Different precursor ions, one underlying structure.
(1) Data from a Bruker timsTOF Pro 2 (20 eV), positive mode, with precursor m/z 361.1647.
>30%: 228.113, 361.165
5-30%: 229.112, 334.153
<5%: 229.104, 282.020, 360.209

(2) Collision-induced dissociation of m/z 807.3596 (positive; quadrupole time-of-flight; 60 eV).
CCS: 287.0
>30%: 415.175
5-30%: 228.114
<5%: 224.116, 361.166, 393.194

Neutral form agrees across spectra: 392.1836 from 361.1647 as [M+H-CH3OH]+; 392.1852 from 807.3596 as [2M+Na]+.
Question: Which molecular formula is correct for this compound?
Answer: C22H24N4O3
Question: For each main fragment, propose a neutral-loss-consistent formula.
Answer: from the [2M+Na]+ precursor, 415.175 C22H24N4NaO3+; 361.166 C21H21N4O2+; 228.114 C13H14N3O+
Question: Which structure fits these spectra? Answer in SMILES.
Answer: O(C)C(=O)Cc1ccccc1NC(=O)c1nc(C)n(-c2ccccc2C(C)C)n1
